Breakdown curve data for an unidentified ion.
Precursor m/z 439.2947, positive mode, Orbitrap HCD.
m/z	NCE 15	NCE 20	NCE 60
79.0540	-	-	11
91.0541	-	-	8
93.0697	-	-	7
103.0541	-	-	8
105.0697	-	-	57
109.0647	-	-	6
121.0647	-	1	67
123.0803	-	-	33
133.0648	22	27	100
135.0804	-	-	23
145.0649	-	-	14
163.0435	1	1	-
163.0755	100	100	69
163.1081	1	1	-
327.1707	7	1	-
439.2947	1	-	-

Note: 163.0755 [C10H11O2+] is the top peak at low CE, replaced by 133.0648 [C9H9O+] once the energy is high.
Question: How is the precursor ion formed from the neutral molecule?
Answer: [M+H]+
Question: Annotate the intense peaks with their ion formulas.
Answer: 163.0755 C10H11O2+; 145.0649 C10H9O+; 135.0804 C9H11O+; 133.0648 C9H9O+; 123.0803 C8H11O+; 121.0647 C8H9O+; 105.0697 C8H9+; 79.0540 C6H7+
Question: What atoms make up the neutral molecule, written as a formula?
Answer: C27H38N2O3
Question: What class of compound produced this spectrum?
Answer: Benzene and substituted derivatives / Benzoic acids and derivatives
Question: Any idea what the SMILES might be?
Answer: CCCC(N(NC(=O)c1cccc(OC)c1CC)C(=O)c1cc(C)cc(C)c1)C(C)(C)C
Question: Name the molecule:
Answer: Veledimex
